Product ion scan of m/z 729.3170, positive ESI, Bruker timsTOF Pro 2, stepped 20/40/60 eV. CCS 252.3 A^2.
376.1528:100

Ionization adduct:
[2M+Na]+
Computed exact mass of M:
353.1627
Neutral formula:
C21H23NO4
Q: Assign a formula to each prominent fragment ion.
376.1528 C21H23NNaO4+
